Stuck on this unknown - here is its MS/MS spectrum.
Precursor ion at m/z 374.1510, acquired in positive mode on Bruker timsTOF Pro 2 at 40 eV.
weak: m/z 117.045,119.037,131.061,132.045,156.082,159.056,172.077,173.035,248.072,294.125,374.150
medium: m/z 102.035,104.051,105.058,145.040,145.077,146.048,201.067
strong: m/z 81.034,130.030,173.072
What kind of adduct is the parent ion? [M+H]+
From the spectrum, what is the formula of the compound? C22H19N3O3
Identify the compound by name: 3-ethyl-N-[(furan-2-yl)methyl]-4-oxo-N-phenyl-3,4-dihydrophthalazine-1-carboxamide
Any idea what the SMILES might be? CCn1nc(C(=O)N(Cc2ccco2)c2ccccc2)c2ccccc2c1=O
